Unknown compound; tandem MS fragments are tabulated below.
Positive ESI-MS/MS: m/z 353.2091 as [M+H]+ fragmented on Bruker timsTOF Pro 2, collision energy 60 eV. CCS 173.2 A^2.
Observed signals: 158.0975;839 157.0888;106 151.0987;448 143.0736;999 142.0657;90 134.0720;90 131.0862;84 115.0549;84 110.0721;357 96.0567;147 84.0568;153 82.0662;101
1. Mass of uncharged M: 352.2012
2. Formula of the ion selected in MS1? C19H25N6O+
3. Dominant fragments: 158.0975 C11H12N+, 157.0888 C11H11N+, 151.0987 C7H11N4+, 143.0736 C10H9N+, 110.0721 C5H8N3+, 96.0567 C4H6N3+, 84.0568 C3H6N3+, 82.0662 C5H8N+
4. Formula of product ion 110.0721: C5H8N3+
5. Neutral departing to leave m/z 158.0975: C8H13N5O
6. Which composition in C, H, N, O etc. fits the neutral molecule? C19H24N6O
7. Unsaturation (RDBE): 11
8. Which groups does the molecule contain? amide; tertiary amine; benzene ring; indole
9. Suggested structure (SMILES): Cc1cccc2[nH]cc(CCNC(=O)C3Cn4c(C)nnc4CN3C)c12
